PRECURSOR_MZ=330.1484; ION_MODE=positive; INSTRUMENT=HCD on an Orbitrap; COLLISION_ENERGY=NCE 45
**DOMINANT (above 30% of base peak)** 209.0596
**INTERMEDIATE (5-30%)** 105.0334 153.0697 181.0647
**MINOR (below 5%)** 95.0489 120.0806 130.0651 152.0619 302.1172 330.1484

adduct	[M+H]+
formula	C22H19NO2
rdbe	14
groups	amide; ketone; benzene ring
smiles	CCc1ccccc1NC(=O)c1ccc(C(=O)c2ccccc2)cc1
